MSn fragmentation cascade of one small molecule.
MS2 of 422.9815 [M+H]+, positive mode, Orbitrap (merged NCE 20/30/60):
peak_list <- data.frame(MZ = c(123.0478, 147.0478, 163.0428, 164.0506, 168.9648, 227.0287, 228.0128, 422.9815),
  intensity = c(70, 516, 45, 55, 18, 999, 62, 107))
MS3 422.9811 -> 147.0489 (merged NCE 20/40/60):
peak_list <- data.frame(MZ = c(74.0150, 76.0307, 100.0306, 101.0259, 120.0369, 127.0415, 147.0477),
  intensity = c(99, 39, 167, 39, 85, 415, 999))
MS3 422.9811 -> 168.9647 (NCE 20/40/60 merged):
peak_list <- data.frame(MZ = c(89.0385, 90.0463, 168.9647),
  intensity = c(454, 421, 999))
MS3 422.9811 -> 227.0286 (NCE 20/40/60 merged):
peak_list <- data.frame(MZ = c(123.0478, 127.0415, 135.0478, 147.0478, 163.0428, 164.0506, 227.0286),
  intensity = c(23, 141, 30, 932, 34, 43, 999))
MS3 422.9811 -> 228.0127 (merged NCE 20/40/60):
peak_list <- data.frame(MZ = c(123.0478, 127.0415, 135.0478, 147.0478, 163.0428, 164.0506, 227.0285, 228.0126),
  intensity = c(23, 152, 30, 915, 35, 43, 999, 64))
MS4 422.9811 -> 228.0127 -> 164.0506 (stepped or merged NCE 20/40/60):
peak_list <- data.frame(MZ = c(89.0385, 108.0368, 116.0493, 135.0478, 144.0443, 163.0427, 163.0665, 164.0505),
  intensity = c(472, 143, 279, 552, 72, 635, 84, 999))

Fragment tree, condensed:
C17H13BrFN2O3S+ -(C8H7BrNO3S)-> C9H6FN+
C17H13BrFN2O3S+ -(C10H7FN2O3S)-> C7H6Br+
C17H13BrFN2O3S+ -(C8H5BrO)-> C9H8FN2O2S+
FORMULA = C17H12BrFN2O3S
SMILES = O=C(Cc1ccc(Br)cc1)NS(=O)(=O)c1ccc(F)c2ncccc12
